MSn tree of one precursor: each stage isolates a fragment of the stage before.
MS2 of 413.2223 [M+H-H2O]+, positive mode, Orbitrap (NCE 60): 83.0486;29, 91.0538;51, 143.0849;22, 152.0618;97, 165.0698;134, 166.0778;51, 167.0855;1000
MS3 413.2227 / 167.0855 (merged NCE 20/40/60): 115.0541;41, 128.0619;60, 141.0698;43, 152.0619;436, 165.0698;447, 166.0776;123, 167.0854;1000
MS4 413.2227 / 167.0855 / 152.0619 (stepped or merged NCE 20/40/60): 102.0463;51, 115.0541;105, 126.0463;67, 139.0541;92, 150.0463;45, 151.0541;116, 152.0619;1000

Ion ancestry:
C27H29N2O2+, minus C14H18N2O2 gives C13H11+, minus CH3 gives C12H8+
- Which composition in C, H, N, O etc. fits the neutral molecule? C27H30N2O3
- Structure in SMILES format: OC(CNC(=O)NC(c1ccccc1)c1ccccc1)(c1ccccc1)C1CCOCC1
